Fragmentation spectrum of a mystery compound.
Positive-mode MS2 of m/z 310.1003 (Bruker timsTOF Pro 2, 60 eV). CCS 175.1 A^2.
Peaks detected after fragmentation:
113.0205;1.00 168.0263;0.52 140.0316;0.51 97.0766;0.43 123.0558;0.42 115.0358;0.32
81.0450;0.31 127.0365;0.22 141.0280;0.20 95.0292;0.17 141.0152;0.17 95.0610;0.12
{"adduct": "[M+H]+", "formula": "C14H13F2N3O3", "smiles": "Cc1cc(C(=O)NC(C(=O)O)c2ccc(F)c(F)c2)n(C)n1", "name": "2-(3,4-difluorophenyl)-2-[(1,3-dimethyl-1H-pyrazol-5-yl)formamido]acetic acid"}
